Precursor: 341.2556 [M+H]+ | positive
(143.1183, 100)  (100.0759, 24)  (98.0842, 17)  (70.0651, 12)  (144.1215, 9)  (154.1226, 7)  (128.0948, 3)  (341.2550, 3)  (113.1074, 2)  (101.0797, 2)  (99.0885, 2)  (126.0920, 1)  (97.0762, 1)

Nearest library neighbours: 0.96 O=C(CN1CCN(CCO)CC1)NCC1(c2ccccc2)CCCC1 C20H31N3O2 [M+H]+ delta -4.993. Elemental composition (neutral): C17H32N4O3. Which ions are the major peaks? 154.1226 C9H16NO+; 143.1183 C7H15N2O+; 128.0948 C6H12N2O+; 100.0759 C5H10NO+; 98.0842 C5H10N2+; 70.0651 C4H8N+. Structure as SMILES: O=C(CN1CCN(CCO)CC1)NCCCN1CCCCCC1=O. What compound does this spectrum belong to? 2-[4-(2-hydroxyethyl)piperazin-1-yl]-N-[3-(2-oxoazepan-1-yl)propyl]acetamide. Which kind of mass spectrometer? Bruker timsTOF Pro 2. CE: 40 eV. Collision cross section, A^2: 181.2.
